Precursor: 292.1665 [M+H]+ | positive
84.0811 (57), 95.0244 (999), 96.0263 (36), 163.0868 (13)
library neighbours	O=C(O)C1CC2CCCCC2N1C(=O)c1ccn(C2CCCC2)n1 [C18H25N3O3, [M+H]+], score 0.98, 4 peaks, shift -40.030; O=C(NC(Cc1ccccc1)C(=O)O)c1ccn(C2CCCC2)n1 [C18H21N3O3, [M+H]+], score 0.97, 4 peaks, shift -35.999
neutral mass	291.1583
formula	C15H21N3O3
fragments	95.0244 C4H3N2O+; 84.0811 C5H10N+
diagnostic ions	84.0811 = tetrahydropyridinium (piperidine type)
groups	carboxylic acid, amide, piperidine, pyrazole
smiles	O=C(O)C1CCCCN1C(=O)c1ccn(C2CCCC2)n1
name	(2R)-1-(1-cyclopentyl-1H-pyrazole-3-carbonyl)piperidine-2-carboxylic acid
instrument	Bruker timsTOF Pro 2
collision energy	60 eV
ccs	168.5
